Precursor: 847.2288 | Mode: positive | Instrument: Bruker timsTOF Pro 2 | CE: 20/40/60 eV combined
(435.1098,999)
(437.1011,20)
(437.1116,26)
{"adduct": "[2M+Na]+", "formula": "C20H20N4O4S", "precursor_ion": "C40H40N8NaO8S2+", "fragments": "435.1098 C20H20N4NaO4S+"}
